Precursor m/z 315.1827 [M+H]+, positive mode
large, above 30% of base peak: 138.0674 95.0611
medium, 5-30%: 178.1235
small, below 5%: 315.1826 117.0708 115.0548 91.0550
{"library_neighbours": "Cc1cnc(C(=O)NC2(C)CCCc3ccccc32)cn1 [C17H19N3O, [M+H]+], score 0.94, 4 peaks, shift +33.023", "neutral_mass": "314.1743", "formula": "C17H22N4O2", "smiles": "n1ccn(C)c1CNC(=O)N1CCOC(Cc2ccccc2)C1", "instrument": "Bruker timsTOF Pro 2", "collision_energy": "stepped 20/40/60 eV", "ccs": "177.7"}
